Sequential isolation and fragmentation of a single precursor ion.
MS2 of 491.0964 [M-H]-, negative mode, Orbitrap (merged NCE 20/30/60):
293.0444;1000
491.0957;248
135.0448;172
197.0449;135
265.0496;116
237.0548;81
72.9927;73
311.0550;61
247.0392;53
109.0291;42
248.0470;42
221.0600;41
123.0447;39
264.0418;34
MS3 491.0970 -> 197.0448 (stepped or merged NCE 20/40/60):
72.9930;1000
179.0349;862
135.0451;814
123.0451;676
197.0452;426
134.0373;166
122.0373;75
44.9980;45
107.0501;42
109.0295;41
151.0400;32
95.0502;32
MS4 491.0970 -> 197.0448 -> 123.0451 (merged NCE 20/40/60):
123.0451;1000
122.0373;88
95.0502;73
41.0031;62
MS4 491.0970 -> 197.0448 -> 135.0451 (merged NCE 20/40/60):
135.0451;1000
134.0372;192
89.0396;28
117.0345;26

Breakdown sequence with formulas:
C26H19O10- -(C17H10O5)-> C9H9O5- -(C2H2O3)-> C7H7O2-
C26H19O10- -(C17H10O5)-> C9H9O5- -(CH2O3)-> C8H7O2-
Candidate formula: C26H20O10. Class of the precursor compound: Phenylpropanoids and polyketides / 2-arylbenzofuran flavonoids. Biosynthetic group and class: Shikimates and Phenylpropanoids; Lignans. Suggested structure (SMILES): O=C(C=Cc1ccc(O)c2oc(-c3ccc(O)c(O)c3)cc12)OC(Cc1ccc(O)c(O)c1)C(=O)O. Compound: Salvianolic acid C. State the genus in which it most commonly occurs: Salvia.
